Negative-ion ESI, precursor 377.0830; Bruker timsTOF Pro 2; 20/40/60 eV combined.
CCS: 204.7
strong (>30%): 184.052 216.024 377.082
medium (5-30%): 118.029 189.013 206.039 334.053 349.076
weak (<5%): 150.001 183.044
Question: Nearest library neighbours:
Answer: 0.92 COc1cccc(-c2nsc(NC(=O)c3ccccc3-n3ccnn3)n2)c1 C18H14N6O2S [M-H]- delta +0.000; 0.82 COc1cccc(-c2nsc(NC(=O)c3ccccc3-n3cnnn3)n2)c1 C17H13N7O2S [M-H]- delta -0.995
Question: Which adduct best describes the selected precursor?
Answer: [M-H]-
Question: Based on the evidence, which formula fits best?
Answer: C18H14N6O2S
Question: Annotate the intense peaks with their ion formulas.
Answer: 216.024 C10H6N3OS-, 189.013 C9H5N2OS-, 118.029 C7H4NO-
Question: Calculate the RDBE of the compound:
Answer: 15
Question: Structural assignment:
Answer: c1cnnn1-c1ccccc1C(=O)Nc1nc(-c2ccc(OC)cc2)ns1
